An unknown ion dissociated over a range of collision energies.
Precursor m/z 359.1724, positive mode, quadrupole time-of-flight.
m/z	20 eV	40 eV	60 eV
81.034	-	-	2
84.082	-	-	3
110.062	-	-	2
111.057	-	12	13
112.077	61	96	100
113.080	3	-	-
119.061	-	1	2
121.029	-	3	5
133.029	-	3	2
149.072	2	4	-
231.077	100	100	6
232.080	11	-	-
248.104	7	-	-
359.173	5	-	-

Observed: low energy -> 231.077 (C12H11N2O3+) base peak; high energy -> 112.077 (C6H10NO+) base peak.
1. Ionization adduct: [M+H]+
2. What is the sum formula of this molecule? C18H22N4O4
3. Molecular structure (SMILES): c1(C(=O)NC2CCN(C)C(=O)C2)ccc(OCc2noc(CC)n2)cc1
